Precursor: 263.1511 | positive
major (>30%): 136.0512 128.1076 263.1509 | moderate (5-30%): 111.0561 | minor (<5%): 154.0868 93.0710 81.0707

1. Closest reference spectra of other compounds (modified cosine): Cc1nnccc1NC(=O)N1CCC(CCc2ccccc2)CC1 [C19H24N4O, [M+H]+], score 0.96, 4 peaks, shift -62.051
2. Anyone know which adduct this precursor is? [M+H]+
3. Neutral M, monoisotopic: 262.1430
4. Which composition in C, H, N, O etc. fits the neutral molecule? C13H18N4O2
5. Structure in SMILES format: Cc1nnccc1NC(=O)N1CC2(CCCOC2)C1
6. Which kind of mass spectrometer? Bruker timsTOF Pro 2
7. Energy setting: 20 eV
